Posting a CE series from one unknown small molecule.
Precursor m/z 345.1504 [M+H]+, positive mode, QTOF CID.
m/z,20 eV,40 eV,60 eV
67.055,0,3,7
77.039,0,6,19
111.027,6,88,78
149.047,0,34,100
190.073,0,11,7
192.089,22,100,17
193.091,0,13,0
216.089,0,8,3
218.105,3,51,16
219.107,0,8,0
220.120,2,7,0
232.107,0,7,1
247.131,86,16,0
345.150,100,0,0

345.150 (C16H21N6OS+) dominates at low energy and 149.047 (C6H5N4O+) at high energy.
{"formula": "C16H20N6OS", "smiles": "Cn1ncc2c(=O)[nH]c(N3CCN(CCc4cccs4)CC3)nc21"}
